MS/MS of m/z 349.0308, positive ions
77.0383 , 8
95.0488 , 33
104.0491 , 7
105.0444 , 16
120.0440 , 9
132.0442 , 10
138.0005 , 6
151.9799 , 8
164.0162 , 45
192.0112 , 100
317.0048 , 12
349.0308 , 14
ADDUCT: [M+H]+
CANDIDATE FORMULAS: C17H11Cl2FN2O (+0.8 ppm), C15H12N2O4S2 (-0.9 ppm), C8H14Cl2N4O7 (-1.2 ppm); 69 CHNOPSFCl formulas within 5 ppm
FORMULA: C15H12N2O4S2
PRECURSOR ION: C15H13N2O4S2+
FRAGMENTS: 317.0048 C14H9N2O3S2+; 192.0112 C9H6NO2S+; 164.0162 C8H6NOS+
NEUTRAL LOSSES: CH4O (methanol) to 317.0048
DIAGNOSTIC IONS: 77.0383 = phenyl
SMILES: COC(=O)c1sccc1NC(=O)CSc1nc2ccccc2o1
INSTRUMENT: Orbitrap ID-X
COLLISION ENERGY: NCE 20/30/60 merged
